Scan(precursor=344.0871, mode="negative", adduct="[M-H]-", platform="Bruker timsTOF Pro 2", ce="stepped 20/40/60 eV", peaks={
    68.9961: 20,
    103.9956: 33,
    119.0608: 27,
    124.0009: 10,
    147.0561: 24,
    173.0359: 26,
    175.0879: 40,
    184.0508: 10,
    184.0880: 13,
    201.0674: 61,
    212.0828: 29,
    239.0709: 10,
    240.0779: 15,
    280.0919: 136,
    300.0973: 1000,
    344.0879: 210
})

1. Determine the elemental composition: C14H14F3N3O4
2. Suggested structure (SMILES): O=C(O)c1ccc(C(=O)N2CCCC2C(=O)NCC(F)(F)F)nc1
